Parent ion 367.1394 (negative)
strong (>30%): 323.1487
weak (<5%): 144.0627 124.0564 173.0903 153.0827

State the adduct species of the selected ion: [M-H]-. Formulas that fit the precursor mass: C17H19F3N4O2 (+1.8 ppm), C20H26F2S2 (+6.2 ppm), C12H22F2N6O3S (+6.7 ppm), C12H20N10O2S (-6.7 ppm), C13H24N2O10 (+9.7 ppm); 89 CHNOPSFCl formulas within 10 ppm. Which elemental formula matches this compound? C17H19F3N4O2. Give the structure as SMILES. O=C(O)c1nnn(C2CCN(CCc3cccc(F)c3)CC2)c1C(F)F. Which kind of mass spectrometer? Bruker timsTOF Pro 2. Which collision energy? 20 eV. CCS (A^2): 209.3.
